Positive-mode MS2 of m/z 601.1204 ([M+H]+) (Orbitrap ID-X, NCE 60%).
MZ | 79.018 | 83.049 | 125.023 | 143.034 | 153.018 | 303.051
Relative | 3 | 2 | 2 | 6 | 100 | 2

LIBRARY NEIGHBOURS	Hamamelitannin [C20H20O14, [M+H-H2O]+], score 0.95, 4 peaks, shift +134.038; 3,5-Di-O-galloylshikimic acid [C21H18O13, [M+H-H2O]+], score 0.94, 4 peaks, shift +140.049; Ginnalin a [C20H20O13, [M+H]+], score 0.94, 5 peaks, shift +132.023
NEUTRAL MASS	600.1115
FORMULA	C28H24O15
FRAGMENTS	153.018 C7H5O4+, 143.034 C6H7O4+
NP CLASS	Shikimates and Phenylpropanoids; Flavonoids; Flavonols
SMILES	CC1OC(Oc2c(-c3ccc(O)c(O)c3)oc3cc(O)cc(O)c3c2=O)C(OC(=O)c2cc(O)c(O)c(O)c2)C(O)C1O
NAME	2''-O-Galloylquercitrin
MAIN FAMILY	Polygonaceae
